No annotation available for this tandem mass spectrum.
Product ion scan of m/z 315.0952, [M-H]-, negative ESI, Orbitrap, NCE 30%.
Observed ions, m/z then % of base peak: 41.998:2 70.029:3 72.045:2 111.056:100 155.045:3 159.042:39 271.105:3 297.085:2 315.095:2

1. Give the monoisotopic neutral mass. 316.1035
2. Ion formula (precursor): C14H14F3N2O3-
3. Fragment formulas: 159.042 C8H6F3-; 155.045 C6H7N2O3-; 111.056 C5H7N2O-
4. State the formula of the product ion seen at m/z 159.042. C8H6F3-
5. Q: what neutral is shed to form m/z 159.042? C6H8N2O3
6. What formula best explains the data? C14H15F3N2O3
7. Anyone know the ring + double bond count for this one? 7
8. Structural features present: carboxylic acid, lactam, tertiary amine, benzene ring, piperazine, trifluoromethyl
9. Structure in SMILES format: O=C(O)CC1C(=O)NCCN1Cc1cccc(C(F)(F)F)c1
